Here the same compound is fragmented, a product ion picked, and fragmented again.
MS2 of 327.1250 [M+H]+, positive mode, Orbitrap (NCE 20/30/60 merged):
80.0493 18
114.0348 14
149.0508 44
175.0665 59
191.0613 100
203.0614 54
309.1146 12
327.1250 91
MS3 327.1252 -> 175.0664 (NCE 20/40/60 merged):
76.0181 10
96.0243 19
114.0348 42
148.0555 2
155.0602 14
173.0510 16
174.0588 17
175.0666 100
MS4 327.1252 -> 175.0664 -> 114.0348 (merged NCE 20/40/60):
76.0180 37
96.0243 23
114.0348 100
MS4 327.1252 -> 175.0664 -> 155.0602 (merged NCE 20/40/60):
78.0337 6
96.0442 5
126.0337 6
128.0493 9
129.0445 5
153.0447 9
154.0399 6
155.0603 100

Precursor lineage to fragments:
C17H16FN4O2+ -(C7H8N2O2)-> C10H8FN2+ -(FH)-> C10H7N2+
Question: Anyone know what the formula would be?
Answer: C17H15FN4O2
Question: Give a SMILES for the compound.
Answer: O=C(Cn1cccc1)N1CCc2nc3ccc(F)cn3c(=O)c2C1
